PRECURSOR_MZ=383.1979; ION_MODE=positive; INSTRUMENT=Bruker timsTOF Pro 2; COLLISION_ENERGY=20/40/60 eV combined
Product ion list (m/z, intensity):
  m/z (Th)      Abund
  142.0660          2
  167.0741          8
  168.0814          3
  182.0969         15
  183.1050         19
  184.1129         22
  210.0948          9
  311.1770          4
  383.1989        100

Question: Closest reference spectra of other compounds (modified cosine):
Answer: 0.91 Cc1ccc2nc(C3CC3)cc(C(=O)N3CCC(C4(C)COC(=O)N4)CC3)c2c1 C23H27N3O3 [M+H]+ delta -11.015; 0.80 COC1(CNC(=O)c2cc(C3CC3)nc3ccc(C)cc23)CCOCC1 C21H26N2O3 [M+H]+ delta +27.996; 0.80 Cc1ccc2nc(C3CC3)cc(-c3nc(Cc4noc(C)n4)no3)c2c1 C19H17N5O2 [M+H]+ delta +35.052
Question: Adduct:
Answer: [M+H]+
Question: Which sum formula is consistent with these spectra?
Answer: C22H26N2O4
Question: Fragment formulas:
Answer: 311.1770 C19H23N2O2+, 184.1129 C13H14N+, 183.1050 C13H13N+, 182.0969 C13H12N+, 168.0814 C12H10N+, 167.0741 C12H9N+
Question: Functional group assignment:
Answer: carboxylic acid, amide, benzene ring, pyridine
Question: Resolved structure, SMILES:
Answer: Cc1ccc2nc(C3CC3)cc(C(=O)N(CCC(=O)O)CC3CCCO3)c2c1
Question: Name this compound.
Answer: 3-[1-(2-cyclopropyl-6-methylquinolin-4-yl)-N-[(oxolan-2-yl)methyl]formamido]propanoic acid
